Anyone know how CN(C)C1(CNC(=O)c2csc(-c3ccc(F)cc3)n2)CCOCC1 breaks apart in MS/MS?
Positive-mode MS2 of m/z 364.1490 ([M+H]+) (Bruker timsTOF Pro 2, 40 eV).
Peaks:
69.0700 (3) / 79.0544 (3) / 97.0650 (33) / 178.0127 (4) / 206.0080 (100) / 223.0346 (7) / 271.0707 (3) / 289.0809 (5) / 301.0809 (3)
Collision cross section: 188.7
